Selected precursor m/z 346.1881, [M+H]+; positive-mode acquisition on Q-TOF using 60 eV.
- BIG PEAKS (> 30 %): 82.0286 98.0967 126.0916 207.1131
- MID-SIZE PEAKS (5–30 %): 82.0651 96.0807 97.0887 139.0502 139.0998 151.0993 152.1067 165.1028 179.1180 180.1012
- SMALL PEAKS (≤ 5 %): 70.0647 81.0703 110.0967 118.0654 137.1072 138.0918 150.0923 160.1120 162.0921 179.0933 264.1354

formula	C17H23N5O3
smiles	Cc1cnn(CC2CCCCN2C(=O)Cn2ccc(=O)n(C)c2=O)c1
